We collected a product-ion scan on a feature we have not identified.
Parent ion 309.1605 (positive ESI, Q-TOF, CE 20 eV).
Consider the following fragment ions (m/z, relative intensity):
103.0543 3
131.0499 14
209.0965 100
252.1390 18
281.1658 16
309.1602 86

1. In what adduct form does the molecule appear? [M+H]+
2. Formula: C19H20N2O2
3. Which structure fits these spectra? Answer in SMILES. O=C1CN(C(=O)c2ccccc2CCc2ccccc2)CCN1
